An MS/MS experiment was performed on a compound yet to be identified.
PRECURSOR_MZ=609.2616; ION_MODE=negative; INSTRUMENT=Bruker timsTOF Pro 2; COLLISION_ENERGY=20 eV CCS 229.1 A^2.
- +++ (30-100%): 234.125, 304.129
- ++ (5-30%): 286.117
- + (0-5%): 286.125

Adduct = [2M-H]-
Formula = C13H18F3N3O2
Smiles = CCN(CC(O)C(F)(F)F)C(=O)c1cncnc1C(C)C
Name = N-ethyl-4-(propan-2-yl)-N-(3,3,3-trifluoro-2-hydroxypropyl)pyrimidine-5-carboxamide
